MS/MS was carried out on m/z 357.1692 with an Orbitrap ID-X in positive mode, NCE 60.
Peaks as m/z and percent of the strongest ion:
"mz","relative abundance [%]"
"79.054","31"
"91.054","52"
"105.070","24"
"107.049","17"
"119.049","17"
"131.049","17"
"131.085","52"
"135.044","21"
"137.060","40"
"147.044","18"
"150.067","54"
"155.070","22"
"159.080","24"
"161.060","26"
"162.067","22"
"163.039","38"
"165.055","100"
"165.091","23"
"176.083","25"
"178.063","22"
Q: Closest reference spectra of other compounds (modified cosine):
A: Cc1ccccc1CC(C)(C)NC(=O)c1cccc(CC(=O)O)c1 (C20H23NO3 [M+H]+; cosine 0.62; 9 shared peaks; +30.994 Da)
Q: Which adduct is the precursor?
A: [M+H]+
Q: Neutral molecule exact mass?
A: 356.1624
Q: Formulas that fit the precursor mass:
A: C21H24O5 (-1.3 ppm), C12H26FN4O5P (-1.6 ppm), C16H24F4O4 (+2.4 ppm), C14H24N6O3S (-3.2 ppm); 31 CHNOPSFCl formulas within 5 ppm
Q: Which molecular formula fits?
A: C21H24O5
Q: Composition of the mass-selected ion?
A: C21H25O5+
Q: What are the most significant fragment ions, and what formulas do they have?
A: 165.055 C9H9O3+; 163.039 C9H7O3+; 161.060 C10H9O2+; 150.067 C9H10O2+; 137.060 C8H9O2+; 131.085 C10H11+; 91.054 C7H7+; 79.054 C6H7+
Q: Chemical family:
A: Phenylpropanoids and polyketides / Stilbenes
Q: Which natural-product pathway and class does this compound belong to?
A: Shikimates and Phenylpropanoids / Lignans
Q: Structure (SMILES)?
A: c1(C(=O)C(C)c2cc(CC=C)cc(OC)c2O)ccc(OC)c(OC)c1
Q: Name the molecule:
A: Carinatone
Q: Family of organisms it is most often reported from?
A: Myristicaceae
